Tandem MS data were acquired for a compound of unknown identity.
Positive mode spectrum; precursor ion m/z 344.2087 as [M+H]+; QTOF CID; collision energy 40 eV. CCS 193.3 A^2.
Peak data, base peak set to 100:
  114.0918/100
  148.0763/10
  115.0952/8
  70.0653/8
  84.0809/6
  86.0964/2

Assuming [M+H]+, what neutral mass results? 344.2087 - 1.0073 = 343.2014 Da.
Elemental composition C18H25N5O2 (+1.7 ppm, RDBE 9), picked from 29 formulas within 10 ppm.
Consistent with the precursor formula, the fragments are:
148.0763 C9H10NO+, loss of C9H16N4O
114.0918 C6H12NO+, loss of C12H14N4O
84.0809 C5H10N+, loss of C13H16N4O2
70.0653 C4H8N+, loss of C14H18N4O2
Fragmentation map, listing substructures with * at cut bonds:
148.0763 *C(=O)c1ccc(N(C)C)cc1
114.0918 *CCN1CCOCC1
Spectrum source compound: CN(C)c1ccc(C(=O)Nc2cnn(CCN3CCOCC3)c2)cc1, C18H25N5O2.
